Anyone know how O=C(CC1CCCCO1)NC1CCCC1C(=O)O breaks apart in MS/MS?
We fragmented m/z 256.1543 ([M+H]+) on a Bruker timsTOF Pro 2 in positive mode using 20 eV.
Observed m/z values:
238.145 (999, C13H20NO3+), 95.049 (773, C6H7O+), 112.076 (561, C6H10NO+), 256.155 (284, C13H22NO4+), 85.065 (263, C5H9O+), 144.102 (188, C7H14NO2+), 130.087 (149, C6H12NO2+), 127.076 (62, C7H11O2+), 81.070 (32, C6H9+), 126.092 (22, C7H12NO+)
Ion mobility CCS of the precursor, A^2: 158.0
